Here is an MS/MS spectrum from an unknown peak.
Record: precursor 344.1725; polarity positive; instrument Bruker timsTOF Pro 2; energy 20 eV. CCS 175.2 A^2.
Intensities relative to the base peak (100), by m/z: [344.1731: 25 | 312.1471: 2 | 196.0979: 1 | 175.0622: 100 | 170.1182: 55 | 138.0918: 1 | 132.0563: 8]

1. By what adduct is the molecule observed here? [M+H]+
2. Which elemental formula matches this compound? C17H21N5O3
3. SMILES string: COC(=O)C1CC12CCN(C(=O)NCc1nnc3ccccn13)CC2
